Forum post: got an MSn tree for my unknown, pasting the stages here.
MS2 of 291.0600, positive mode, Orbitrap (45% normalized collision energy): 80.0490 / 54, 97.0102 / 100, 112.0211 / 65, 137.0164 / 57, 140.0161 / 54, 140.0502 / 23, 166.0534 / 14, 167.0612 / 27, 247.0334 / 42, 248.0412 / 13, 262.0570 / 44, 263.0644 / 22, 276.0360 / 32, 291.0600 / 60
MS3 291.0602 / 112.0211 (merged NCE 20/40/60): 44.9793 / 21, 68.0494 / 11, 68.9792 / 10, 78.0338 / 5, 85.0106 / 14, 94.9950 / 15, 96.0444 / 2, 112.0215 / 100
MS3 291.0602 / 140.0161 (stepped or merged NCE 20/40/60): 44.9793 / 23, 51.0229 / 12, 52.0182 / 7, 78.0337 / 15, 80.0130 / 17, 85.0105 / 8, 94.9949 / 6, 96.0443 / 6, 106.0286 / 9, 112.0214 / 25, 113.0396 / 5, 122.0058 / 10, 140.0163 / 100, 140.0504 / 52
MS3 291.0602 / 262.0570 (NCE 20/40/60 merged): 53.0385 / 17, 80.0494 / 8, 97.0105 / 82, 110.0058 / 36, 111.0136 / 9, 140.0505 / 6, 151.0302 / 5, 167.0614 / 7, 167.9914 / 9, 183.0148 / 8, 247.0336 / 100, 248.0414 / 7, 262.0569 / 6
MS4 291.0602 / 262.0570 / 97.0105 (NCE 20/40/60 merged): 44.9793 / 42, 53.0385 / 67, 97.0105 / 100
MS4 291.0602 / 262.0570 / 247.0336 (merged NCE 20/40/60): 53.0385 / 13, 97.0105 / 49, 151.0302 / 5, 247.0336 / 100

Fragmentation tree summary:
C14H12FN2O2S+, minus CHO gives C13H11FN2OS+, minus CH3 gives C12H8FN2OS+
{"adduct": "[M+H]+", "formula": "C14H11FN2O2S", "smiles": "COc1ccc(Nc2nc(-c3ccoc3)cs2)cc1F"}
